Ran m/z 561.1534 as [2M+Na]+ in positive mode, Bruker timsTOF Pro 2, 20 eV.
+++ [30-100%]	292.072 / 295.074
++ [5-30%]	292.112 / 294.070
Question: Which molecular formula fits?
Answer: C13H16ClNO3
